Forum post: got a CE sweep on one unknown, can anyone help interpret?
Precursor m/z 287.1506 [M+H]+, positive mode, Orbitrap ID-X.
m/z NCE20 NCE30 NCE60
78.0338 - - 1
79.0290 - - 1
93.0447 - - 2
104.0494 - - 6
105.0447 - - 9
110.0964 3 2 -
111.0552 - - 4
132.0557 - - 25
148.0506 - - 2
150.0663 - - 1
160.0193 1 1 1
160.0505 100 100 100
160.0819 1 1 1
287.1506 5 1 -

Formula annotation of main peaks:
160.0505 C8H6N3O+; 132.0557 C7H6N3+
State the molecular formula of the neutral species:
C15H18N4O2
Structure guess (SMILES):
n1cc(C(=O)NC23CC2COC3(C)C)c2cc(N)ccn12
What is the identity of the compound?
5-amino-N-{2,2-dimethyl-3-oxabicyclo[3.1.0]hexan-1-yl}pyrazolo[1,5-a]pyridine-3-carboxamide
